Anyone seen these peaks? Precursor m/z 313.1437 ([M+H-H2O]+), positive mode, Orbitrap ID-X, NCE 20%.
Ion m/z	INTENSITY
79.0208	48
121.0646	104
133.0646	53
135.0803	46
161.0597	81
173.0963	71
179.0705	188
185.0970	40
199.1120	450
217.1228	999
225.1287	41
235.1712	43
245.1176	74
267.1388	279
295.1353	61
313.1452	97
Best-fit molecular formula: C19H22O5. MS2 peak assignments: 267.1388 C18H19O2+; 217.1228 C14H17O2+; 199.1120 C14H15O+. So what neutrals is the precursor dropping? CH2O2 (formic acid (or H2O + CO)) to 267.1388. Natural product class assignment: Terpenoids / Diterpenoids. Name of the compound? 5'-(furan-3-yl)-4a-hydroxy-4,7-dimethylspiro[5,6,7,8a-tetrahydro-1H-naphthalene-8,3'-oxolane]-2,2'-dione. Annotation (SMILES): CC1=CC(=O)CC2C1(O)CCC(C)C21CC(c2ccoc2)OC1=O.
